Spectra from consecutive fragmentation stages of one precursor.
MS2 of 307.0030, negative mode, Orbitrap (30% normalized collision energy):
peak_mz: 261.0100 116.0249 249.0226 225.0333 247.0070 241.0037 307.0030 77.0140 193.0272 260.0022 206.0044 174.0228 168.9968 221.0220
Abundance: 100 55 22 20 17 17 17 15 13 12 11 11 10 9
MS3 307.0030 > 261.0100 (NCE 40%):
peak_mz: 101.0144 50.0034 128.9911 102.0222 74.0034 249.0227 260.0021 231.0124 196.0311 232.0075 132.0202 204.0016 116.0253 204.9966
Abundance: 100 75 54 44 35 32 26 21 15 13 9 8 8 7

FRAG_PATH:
C12H5ClFN4O3- -(NO2)-> C12H5ClFN3O-
Which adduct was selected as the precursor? [M-H]-. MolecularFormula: C12H6ClFN4O3. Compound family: Benzoxadiazoles. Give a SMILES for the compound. O=[N+]([O-])c1c(Nc2cc(F)cc(Cl)c2)ccc2nonc12.
